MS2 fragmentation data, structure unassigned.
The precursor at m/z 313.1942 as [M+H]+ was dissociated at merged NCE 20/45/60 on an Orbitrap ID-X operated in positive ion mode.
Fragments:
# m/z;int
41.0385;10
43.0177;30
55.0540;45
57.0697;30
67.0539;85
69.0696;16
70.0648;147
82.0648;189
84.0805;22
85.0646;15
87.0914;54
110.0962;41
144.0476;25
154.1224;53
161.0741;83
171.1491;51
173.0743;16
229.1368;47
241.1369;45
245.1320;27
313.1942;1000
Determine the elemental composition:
C16H28N2O2S
What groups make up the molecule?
amide, tertiary amine, thioether, pyrrolidine
Can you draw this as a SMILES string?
O=C(CSC1CCCC1)NC1CCN(C2CCOCC2)C1
